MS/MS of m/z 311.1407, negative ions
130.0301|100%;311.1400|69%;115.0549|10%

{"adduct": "[M-H]-", "neutral_mass": "312.1474", "formula": "C18H20N2O3", "smiles": "C1(=O)NC(=O)c2cccc(C(=O)N(C3CCCCC3)C3CC3)c21", "name": "N-cyclohexyl-N-cyclopropyl-1,3-dioxo-2,3-dihydro-1H-isoindole-4-carboxamide", "instrument": "Bruker timsTOF Pro 2", "collision_energy": "40 eV", "ccs": "176.1"}
